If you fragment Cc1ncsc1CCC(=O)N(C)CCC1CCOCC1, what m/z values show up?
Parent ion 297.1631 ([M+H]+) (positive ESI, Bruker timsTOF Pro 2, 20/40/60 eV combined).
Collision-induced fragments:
85.0111: 0.04
95.0859: 0.04
112.0220: 0.33
113.0964: 0.14
126.0376: 0.09
144.1387: 0.14
154.0325: 0.18
297.1638: 1.00
Ion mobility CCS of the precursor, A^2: 163.9
